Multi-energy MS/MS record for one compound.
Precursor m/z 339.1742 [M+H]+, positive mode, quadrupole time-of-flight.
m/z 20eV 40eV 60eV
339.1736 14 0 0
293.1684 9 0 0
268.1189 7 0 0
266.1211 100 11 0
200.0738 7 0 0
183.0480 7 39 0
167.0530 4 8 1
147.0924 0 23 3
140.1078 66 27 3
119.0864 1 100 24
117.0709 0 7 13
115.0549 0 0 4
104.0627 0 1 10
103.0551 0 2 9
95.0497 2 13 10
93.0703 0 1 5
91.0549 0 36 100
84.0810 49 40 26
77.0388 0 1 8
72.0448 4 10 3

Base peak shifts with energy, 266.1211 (C14H20NO2S+) first, then 91.0549 (C7H7+) at the top of the ramp.
Main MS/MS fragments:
266.1211 C14H20NO2S+, 183.0480 C9H11O2S+, 140.1078 C8H14NO+, 119.0864 C9H11+, 117.0709 C9H9+, 104.0627 C8H8+, 95.0497 C6H7O+, 91.0549 C7H7+
Which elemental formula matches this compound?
C17H26N2O3S
Deduced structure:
CCNC(=O)C1(NS(=O)(=O)c2ccc(C(C)C)cc2)CCCC1
